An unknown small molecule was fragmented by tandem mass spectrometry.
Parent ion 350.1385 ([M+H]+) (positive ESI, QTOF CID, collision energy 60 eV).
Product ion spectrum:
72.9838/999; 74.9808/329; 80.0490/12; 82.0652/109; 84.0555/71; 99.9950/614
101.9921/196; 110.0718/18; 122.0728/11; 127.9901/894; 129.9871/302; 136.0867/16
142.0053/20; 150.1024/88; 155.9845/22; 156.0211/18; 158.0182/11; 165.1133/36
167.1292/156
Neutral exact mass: 349.1306. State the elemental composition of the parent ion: C16H21ClN5O2+. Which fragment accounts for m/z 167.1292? C8H15N4+. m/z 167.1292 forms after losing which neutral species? C8H6ClNO2. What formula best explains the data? C16H20ClN5O2. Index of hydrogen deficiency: 9. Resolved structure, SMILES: CCOc1ccc(Cl)c(C(=O)N2CCC(c3nncn3C)CC2)n1.
